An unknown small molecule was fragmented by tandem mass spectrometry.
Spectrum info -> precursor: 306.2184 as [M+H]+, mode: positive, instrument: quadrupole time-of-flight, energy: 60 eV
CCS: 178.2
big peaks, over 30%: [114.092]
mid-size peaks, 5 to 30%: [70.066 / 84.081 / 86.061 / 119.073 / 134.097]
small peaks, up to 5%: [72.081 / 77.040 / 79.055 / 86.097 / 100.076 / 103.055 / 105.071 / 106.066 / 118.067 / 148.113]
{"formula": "C17H27N3O2", "smiles": "CCc1cccc(NC(=O)CN(C)CCN2CCOCC2)c1"}
